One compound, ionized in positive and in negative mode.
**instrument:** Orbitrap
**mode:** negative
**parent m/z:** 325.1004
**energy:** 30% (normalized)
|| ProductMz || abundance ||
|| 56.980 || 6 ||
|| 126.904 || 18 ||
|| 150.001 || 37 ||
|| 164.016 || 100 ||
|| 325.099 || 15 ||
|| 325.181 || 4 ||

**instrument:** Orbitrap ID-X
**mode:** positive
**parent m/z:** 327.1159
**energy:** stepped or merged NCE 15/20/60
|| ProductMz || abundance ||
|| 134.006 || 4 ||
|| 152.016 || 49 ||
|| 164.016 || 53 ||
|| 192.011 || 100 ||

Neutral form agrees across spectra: 326.1077 from 325.1004 as [M-H]-, 326.1086 from 327.1159 as [M+H]+.
1. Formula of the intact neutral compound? C18H18N2O2S
2. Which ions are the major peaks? from the [M-H]- precursor, 164.016 C8H6NOS-; 150.001 C7H4NOS-
3. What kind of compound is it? Thienopyridines
4. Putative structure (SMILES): CC(C)c1cccc(NC(=O)Cn2ccc3sccc3c2=O)c1
5. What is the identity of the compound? 2-{4-OXO-4H,5H-THIENO[3,2-C]PYRIDIN-5-YL}-N-[3-(PROPAN-2-YL)PHENYL]ACETAMIDE
